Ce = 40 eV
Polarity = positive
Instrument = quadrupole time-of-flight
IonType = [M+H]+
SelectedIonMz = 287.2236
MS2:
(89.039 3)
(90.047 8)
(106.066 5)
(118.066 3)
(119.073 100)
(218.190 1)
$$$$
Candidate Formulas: C14H27FN4O (-2.0 ppm), C17H26N4 (+2.0 ppm), C7H24F2N10 (+3.4 ppm), C16H31ClN2 (-4.4 ppm), C14H30N4S (-9.8 ppm); 6 CHNOPSFCl formulas within 10 ppm
Formula: C17H26N4
Groups: aniline nitrogen, benzene ring
Smiles: CCC(CC)(CC)CNc1cccc(Cn2cncn2)c1
